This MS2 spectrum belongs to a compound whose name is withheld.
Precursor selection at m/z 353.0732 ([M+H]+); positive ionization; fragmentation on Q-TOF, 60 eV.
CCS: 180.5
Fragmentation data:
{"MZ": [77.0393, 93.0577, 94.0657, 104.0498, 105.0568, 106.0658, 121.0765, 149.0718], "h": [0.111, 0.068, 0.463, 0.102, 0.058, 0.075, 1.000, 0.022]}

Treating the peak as [M+H]+ leaves a neutral of 353.0732 - 1.0073 = 352.0659 Da.
138 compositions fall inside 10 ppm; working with C16H17ClN2O3S (+3.1 ppm; RDBE 9).
Sub-formulas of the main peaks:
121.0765 C7H9N2+, loss of C9H9ClO3S
106.0658 C7H8N+, loss of C9H10ClNO3S
104.0498 C7H6N+, loss of C9H12ClNO3S
77.0393 C6H5+, loss of C10H13ClN2O3S; phenyl
Structural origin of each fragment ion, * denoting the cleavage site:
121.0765 *Nc1cccc(N*)c1C
77.0393 *c1ccc(*)cc1
This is N-[3-(4-chlorobenzenesulfonamido)-2-methylphenyl]propanamide (C16H17ClN2O3S): CCC(=O)Nc1cccc(NS(=O)(=O)c2ccc(Cl)cc2)c1C
